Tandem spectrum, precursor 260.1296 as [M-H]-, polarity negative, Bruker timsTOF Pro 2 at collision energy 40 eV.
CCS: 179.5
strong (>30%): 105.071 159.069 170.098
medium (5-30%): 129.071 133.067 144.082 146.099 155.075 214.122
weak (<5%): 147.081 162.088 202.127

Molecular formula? C15H19NO3
Q: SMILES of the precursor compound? CCc1ccc(C(=O)N(CC(=O)O)CC2CC2)cc1
